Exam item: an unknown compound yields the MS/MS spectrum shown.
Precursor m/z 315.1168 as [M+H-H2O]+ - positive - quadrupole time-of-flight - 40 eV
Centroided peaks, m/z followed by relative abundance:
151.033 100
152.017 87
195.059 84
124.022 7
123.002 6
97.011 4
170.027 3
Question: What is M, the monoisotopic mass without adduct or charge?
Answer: 332.1195
Question: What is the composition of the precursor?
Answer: C17H19N2O2S+
Question: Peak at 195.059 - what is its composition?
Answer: C9H11N2OS+
Question: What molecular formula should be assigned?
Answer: C17H20N2O3S
Question: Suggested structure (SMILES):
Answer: COC1CCc2c(sc(NC(=O)C3CC4CCC3O4)c2C#N)C1
